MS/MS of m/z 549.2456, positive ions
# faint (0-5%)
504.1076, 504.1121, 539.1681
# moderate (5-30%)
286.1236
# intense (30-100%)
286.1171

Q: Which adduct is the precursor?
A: [2M+Na]+
Q: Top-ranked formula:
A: C13H17N3O3
Q: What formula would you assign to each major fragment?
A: 286.1171 C13H17N3NaO3+
Q: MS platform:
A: Bruker timsTOF Pro 2
Q: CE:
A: 20 eV
Q: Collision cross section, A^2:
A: 216.2
